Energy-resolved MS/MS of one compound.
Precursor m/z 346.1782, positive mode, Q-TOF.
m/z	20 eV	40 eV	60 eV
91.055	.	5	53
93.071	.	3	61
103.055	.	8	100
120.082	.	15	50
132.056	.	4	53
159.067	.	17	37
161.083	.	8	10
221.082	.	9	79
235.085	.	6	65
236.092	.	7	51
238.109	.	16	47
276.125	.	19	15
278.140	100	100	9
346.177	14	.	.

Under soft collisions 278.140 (C16H16N5+) leads; under hard collisions 103.055 (C8H7+) leads.
{"adduct": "[M+H]+", "fragments": "278.140 C16H16N5+, 276.125 C16H14N5+, 238.109 C13H12N5+, 236.092 C13H10N5+, 235.085 C13H9N5+, 221.082 C13H9N4+, 161.083 C8H9N4+, 159.067 C8H7N4+", "formula": "C19H19N7", "smiles": "c12ncn(C3CC3)c1ncnc2NCc1ccccc1Cn1ccnc1"}
